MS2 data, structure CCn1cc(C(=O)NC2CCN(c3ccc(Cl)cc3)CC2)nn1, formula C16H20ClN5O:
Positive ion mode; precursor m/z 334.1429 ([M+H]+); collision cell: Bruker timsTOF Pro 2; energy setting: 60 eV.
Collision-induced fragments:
138.011 [100] 140.027 [84] 111.000 [70] 166.042 [24] 130.066 [24] 105.058 [16] 152.026 [15] 194.074 [15] 117.058 [14] 77.040 [11] 104.050 [11] 178.043 [10] 156.081 [10] 158.096 [10] 179.049 [8] 125.016 [6]
